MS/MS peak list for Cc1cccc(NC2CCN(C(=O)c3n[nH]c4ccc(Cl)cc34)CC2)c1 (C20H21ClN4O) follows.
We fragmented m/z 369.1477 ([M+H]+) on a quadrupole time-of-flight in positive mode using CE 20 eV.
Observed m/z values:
|M/Z|abundance|
|---|---|
|84.082|30|
|179.002|36|
|208.028|45|
|262.075|100|
|286.076|25|
|369.149|52|
